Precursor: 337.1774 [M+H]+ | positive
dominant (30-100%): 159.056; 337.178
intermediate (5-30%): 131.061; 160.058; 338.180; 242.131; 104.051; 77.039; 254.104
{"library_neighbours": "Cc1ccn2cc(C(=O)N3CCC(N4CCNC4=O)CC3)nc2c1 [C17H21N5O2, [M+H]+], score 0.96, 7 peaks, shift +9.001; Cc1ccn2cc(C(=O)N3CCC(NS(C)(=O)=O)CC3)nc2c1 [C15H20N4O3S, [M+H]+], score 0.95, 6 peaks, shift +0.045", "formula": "C18H20N6O", "smiles": "Cc1ccn2cc(C(=O)N3CCC(Nc4cccnn4)CC3)nc2c1", "instrument": "Bruker timsTOF Pro 2", "collision_energy": "stepped 20/40/60 eV", "ccs": "177.1"}
